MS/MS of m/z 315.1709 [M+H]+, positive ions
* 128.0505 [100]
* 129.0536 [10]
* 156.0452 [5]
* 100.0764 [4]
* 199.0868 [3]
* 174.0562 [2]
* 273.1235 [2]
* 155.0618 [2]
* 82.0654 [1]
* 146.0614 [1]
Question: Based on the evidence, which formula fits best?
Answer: C18H22N2O3
Question: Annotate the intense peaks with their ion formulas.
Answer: 156.0452 C10H6NO+; 128.0505 C9H6N+; 100.0764 C5H10NO+
Question: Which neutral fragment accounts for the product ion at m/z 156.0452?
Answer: C8H17NO2
Question: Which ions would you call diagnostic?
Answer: 100.0764 = methylene-morpholinium
Question: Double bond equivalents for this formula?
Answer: 9
Question: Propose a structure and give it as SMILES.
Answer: CC(C)OCC1CN(C(=O)c2ccc3ccccc3n2)CCO1
Question: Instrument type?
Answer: Bruker timsTOF Pro 2
Question: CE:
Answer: 40 eV
Question: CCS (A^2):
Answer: 170.0
